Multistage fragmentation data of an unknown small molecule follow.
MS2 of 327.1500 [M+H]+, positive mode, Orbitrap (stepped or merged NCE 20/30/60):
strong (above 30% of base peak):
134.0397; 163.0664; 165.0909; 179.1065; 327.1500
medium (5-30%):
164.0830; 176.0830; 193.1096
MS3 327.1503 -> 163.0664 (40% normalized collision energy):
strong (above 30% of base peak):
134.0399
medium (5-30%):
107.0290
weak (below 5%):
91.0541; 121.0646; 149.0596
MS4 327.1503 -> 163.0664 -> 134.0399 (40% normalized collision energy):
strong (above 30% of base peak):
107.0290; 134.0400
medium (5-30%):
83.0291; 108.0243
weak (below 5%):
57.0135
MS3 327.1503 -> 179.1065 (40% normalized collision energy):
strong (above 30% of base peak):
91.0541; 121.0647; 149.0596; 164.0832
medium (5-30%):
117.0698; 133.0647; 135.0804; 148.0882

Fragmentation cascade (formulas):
C19H20FN2O2+ -(C10H12O2)-> C9H8FN2+ -(CH3N)-> C8H5FN+
C19H20FN2O2+ -(C8H5FN2)-> C11H15O2+
{"formula": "C19H19FN2O2", "smiles": "COc1cc2c(cc1OC)CN(Cc1ccc(C#N)cc1F)CC2"}
